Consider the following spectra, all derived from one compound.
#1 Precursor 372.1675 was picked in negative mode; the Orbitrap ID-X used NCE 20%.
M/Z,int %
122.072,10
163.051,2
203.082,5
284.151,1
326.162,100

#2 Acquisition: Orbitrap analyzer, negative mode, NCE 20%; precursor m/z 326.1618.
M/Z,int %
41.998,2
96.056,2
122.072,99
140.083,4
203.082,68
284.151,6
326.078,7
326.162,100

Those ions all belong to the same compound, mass 327.1693 from 372.1675 as [M+HCOO]-, 327.1691 from 326.1618 as [M-H]-.
FORMULA: C17H21N5O2
FRAGMENTS: from the [M-H]- precursor, 284.151 C15H18N5O-; 203.082 C11H11N2O2-; 122.072 C6H8N3-
SMILES: CCc1nc(C(C)NC(=O)c2ccc3c(c2)CCN3C(C)=O)n[nH]1
NAME: 1-acetyl-N-[1-(5-ethyl-1H-1,2,4-triazol-3-yl)ethyl]-2,3-dihydro-1H-indole-5-carboxamide
